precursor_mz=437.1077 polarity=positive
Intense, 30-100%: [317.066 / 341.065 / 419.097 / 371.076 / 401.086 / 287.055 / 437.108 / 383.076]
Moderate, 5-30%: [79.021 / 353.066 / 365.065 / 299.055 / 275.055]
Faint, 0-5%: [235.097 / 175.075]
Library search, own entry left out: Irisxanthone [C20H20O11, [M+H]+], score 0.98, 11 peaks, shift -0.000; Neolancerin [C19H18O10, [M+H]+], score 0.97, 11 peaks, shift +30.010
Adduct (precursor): [M+H]+
Neutral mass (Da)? 436.1006
Formulas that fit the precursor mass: C20H20O11 (-0.3 ppm), C23H21N2O3PS (-1.4 ppm), C17H24Cl2FN4O2P (+1.4 ppm), C30H13FN2O (-1.8 ppm), C13H26ClFN4O5S2 (-3.0 ppm); 149 CHNOPSFCl formulas within 5 ppm
Which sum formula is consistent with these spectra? C20H20O11
Biosynthesis-based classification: Shikimates and Phenylpropanoids; Xanthones; Plant xanthones
Annotated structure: c1c(O)c(C2OC(CO)C(O)C(O)C2O)c(O)c2c(=O)c3cc(OC)c(O)cc3oc12
Structure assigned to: 7-O-Methylmangiferin
Most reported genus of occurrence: Polygala
Which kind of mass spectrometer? Orbitrap ID-X
Collision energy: NCE 15
